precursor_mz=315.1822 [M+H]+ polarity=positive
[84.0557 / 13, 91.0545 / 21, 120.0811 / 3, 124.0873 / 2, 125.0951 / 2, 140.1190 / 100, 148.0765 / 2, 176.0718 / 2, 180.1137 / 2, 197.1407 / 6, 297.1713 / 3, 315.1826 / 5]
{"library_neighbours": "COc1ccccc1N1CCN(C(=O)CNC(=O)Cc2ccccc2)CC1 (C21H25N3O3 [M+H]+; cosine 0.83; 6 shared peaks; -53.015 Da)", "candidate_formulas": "C17H22N4O2 (+2.1 ppm), C15H27N2O3P (-3.2 ppm), C11H24F2N4O4 (-5.2 ppm), C15H21F3N4 (+9.8 ppm); 28 CHNOPSFCl formulas within 10 ppm", "formula": "C17H22N4O2", "fragments": "297.1713 C17H21N4O+; 197.1407 C9H17N4O+; 140.1190 C7H14N3+; 91.0545 C7H7+; 84.0557 C3H6N3+", "neutral_losses": "H2O (water) to 297.1713", "name": "N-{[(3-tert-butyl-1H-pyrazol-5-yl)carbamoyl]methyl}-2-phenylacetamide", "smiles": "CC(C)(C)c1cc(NC(=O)CNC(=O)Cc2ccccc2)[nH]n1", "instrument": "Bruker timsTOF Pro 2", "collision_energy": "20/40/60 eV combined", "ccs": "184.5"}
